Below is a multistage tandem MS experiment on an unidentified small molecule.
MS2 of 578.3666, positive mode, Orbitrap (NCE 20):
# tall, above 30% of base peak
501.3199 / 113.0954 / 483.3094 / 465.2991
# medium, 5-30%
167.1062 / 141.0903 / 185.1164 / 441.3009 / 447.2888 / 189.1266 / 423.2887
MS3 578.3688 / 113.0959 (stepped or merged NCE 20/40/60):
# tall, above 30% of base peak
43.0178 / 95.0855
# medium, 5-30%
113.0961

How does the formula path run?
C32H52NO8+, minus C25H39NO7 gives C7H13O+
Adduct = [M+NH4]+
Formula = C32H48O8
Class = Lipids and lipid-like molecules > Steroids and steroid derivatives
Np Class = Terpenoids; Triterpenoids
Smiles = CC(=O)OC(C)(C)CCC(=O)C(C)(O)C1C(O)CC2(C)C3CC=C4C(CC(O)C(=O)C4(C)C)C3(C)C(=O)CC12C
Name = Dihydrocucurbitacin b
